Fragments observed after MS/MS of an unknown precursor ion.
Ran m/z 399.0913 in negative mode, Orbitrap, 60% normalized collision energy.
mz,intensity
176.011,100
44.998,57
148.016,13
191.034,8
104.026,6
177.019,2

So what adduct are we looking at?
[M+HCOO]-
What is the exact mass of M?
354.0951
The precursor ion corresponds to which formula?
C17H19O11-
For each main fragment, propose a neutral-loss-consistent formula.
191.034 C10H7O4-; 176.011 C9H4O4-; 148.016 C8H4O3-; 44.998 CHO2-
Assign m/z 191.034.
C10H7O4-
The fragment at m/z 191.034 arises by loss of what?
C7H12O7
MolecularFormula:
C16H18O9
Sum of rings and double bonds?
8
What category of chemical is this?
Coumarins and derivatives / Coumarin glycosides
Pathway/superclass/class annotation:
Shikimates and Phenylpropanoids / Coumarins / Simple coumarins
What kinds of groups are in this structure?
alcohol, methoxy, glycoside, benzene ring
Molecule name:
Magnolioside
Proposed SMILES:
COc1cc2oc(=O)ccc2cc1OC1OC(CO)C(O)C(O)C1O
